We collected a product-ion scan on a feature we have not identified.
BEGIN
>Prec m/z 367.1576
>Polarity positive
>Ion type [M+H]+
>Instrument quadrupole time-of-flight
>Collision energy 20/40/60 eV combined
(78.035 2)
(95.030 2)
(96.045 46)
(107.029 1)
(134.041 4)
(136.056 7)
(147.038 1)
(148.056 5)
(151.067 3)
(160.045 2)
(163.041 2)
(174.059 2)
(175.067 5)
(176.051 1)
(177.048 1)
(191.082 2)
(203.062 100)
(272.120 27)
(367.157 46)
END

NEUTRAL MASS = 366.1492
PRECURSOR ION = C20H20FN4O2+
FRAGMENTS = 272.120 C15H15FN3O+, 203.062 C11H8FN2O+, 175.067 C10H8FN2+
FORMULA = C20H19FN4O2
RDBE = 13
GROUPS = amide; benzene ring; pyridine; pyrrolidine; pyrazole; aryl fluoride
NAME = 3-({1-[1-(4-fluorophenyl)-5-methyl-1H-pyrazole-4-carbonyl]pyrrolidin-3-yl}oxy)pyridine
SMILES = Cc1c(C(=O)N2CCC(Oc3cccnc3)C2)cnn1-c1ccc(F)cc1
